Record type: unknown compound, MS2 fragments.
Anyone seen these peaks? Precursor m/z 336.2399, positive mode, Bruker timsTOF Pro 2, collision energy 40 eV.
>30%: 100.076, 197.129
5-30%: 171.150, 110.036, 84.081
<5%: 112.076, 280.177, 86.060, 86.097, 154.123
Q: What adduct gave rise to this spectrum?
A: [M+H]+
Q: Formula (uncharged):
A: C17H29N5O2
Q: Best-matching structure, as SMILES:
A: CC(C)(C)n1cc(NC(=O)N2CCC(CN3CCOCC3)C2)cn1
